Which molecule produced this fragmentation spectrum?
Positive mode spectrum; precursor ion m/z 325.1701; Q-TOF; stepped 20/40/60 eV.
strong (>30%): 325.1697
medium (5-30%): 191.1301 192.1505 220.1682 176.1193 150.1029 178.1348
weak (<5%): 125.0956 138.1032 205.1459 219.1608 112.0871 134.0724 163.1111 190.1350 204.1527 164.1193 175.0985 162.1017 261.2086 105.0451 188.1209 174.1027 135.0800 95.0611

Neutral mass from [M+H]+: 325.1701 - 1.0073 = 324.1628 Da.
Taking C15H24N4O2S from the 32 candidates at 10 ppm (+2.5 ppm error, RDBE 6).
Fragment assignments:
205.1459 C11H17N4+, loss of C4H8O2S
192.1505 C11H18N3+, loss of C4H7NO2S
191.1301 C10H15N4+, loss of C5H10O2S
178.1348 C10H16N3+, loss of C5H9NO2S
176.1193 C10H14N3+, loss of C5H11NO2S
150.1029 C8H12N3+, loss of C7H13NO2S
138.1032 C7H12N3+, loss of C8H13NO2S
Fragmentation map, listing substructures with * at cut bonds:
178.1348 *C(c1nc(C(C)C)n[nH]1)C(*)C1CC1
176.1193 *C(c1nc(C(C)C)n[nH]1)C(*)C1CC1
138.1032 *CC(*)c1nc(C(C)C)n[nH]1
The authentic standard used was 5-[(3R,4R)-1-(cyclopropanesulfonyl)-4-cyclopropylpyrrolidin-3-yl]-3-(propan-2-yl)-1H-1,2,4-triazole, C15H24N4O2S, SMILES C1CC1S(=O)(=O)N1CC(c2nc(C(C)C)n[nH]2)C(C2CC2)C1.
Stereochemistry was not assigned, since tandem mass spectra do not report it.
